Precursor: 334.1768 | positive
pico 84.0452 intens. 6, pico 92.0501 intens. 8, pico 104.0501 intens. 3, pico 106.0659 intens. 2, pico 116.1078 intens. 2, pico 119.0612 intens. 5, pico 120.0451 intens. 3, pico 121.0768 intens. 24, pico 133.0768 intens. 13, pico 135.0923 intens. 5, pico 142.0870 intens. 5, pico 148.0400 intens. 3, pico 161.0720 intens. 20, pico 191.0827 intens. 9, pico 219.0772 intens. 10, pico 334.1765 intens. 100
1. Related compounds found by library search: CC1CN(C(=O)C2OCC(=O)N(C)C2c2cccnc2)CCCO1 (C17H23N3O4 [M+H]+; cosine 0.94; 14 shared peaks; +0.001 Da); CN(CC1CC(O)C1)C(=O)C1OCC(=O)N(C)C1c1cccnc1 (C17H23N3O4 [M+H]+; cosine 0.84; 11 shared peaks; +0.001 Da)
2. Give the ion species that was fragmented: [M+H]+
3. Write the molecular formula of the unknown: C17H23N3O4
4. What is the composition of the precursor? C17H24N3O4+
5. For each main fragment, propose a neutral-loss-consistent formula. 219.0772 C11H11N2O3+; 191.0827 C10H11N2O2+; 161.0720 C9H9N2O+; 133.0768 C8H9N2+; 121.0768 C7H9N2+
6. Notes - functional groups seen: amide; lactam; pyridine; morpholine
7. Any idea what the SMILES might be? CC1COCCCN1C(=O)C1OCC(=O)N(C)C1c1cccnc1
8. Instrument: Bruker timsTOF Pro 2
9. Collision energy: 20/40/60 eV combined
10. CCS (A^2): 180.1
